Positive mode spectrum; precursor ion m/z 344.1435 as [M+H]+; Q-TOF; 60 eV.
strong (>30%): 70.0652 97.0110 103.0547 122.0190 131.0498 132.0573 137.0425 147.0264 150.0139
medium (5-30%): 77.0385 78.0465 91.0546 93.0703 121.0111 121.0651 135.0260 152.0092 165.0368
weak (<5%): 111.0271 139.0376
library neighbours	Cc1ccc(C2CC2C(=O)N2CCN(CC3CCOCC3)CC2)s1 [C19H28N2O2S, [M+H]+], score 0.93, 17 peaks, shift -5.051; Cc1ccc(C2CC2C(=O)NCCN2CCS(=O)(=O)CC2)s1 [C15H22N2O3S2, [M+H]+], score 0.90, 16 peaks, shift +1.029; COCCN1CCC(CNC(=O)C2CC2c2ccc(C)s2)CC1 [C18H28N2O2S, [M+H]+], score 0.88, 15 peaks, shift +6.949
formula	C18H21N3O2S
groups	amide; pyrrolidine; thiophene
smiles	Cc1ccc(C2CC2C(=O)N2CCCC2c2noc(C3CC3)n2)s1
